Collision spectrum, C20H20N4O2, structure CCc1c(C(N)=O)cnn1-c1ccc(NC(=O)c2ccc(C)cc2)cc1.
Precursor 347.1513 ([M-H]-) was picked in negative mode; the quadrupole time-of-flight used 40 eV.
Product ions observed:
347.1521 100
211.0754 51
225.1032 30
212.0833 25
196.0513 20
304.1454 19
133.0409 18
263.1190 11
331.1218 11
255.0880 11
330.1252 7
289.1191 5
227.0575 4
315.0993 3
185.0690 3
157.0421 3
